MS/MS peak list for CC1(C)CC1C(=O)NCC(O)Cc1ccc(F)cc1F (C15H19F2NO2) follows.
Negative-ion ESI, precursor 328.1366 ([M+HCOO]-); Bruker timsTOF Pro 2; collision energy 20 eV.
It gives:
- (154.087,86) "C8H12NO2-"
- (262.124,100) "C15H17FNO2-"
- (264.120,15) "C15H16F2NO-"
CCS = 176.2
